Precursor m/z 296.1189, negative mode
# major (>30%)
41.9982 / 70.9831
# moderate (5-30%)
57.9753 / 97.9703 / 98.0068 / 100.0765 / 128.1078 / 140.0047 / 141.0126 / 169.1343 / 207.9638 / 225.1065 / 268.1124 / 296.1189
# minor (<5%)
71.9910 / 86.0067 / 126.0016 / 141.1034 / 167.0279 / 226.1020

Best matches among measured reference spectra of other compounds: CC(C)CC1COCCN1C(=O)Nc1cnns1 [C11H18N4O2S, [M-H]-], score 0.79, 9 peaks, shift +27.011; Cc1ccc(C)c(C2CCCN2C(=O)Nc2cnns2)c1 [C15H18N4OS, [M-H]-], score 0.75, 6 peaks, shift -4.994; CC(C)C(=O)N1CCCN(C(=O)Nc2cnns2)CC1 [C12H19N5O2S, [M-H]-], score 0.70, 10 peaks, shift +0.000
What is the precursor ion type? [M-H]-
Formula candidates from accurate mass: C12H25ClNO3P (+0.4 ppm), C12H19N5O2S (+0.8 ppm), C10H21FN3O4P (+2.7 ppm), C7H20ClN9S (+3.7 ppm); 14 CHNOPSFCl formulas within 5 ppm
Which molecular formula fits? C12H19N5O2S
Can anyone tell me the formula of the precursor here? C12H18N5O2S-
Annotated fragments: 128.1078 C7H14NO-, 100.0765 C5H10NO-, 41.9982 CNO-
Interpret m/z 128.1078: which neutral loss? C5H4N4OS
2D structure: CC(C)(C)C(=O)N1CCN(C(=O)Nc2cnns2)CC1
MS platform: Orbitrap ID-X
Energy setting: NCE 30%
